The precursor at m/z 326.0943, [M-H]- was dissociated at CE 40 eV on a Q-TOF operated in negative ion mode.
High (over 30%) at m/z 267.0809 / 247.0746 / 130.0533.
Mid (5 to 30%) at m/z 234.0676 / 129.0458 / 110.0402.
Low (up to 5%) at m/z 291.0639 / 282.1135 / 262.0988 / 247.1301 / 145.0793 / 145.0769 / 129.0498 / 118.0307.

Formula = C17H14FN3O3
Smiles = Cc1nc2cc(C(=O)Nc3cc(C(=O)O)ccc3F)ccc2n1C
